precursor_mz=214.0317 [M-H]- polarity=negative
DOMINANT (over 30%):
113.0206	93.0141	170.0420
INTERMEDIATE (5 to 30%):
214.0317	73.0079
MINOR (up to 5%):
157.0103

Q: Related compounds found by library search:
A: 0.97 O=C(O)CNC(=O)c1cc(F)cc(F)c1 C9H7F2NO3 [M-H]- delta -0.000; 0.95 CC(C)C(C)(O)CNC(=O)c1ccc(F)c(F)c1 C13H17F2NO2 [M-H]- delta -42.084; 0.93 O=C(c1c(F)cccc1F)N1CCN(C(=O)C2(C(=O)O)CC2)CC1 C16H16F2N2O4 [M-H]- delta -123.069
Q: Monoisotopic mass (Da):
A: 215.0394
Q: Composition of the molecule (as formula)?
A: C9H7F2NO3
Q: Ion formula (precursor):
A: C9H6F2NO3-
Q: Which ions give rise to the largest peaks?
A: 170.0420 C8H6F2NO-; 113.0206 C6H3F2-; 93.0141 C6H2F-
Q: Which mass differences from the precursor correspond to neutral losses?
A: CO2 (carbon dioxide) to 170.0420
Q: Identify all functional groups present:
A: carboxylic acid, amide, benzene ring, aryl fluoride
Q: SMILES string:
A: O=C(O)CNC(=O)c1ccc(F)c(F)c1
Q: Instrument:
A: Orbitrap ID-X
Q: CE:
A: merged NCE 20/30/60
